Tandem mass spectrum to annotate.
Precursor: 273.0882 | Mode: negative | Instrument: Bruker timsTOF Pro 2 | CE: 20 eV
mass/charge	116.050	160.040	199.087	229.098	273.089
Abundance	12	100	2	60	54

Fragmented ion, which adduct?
[M-H]-
Which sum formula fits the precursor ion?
C14H13N2O4-
Empirical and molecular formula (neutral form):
C14H14N2O4
Can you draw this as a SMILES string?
O=C(O)C1COCCN1C(=O)c1cccc2cc[nH]c12
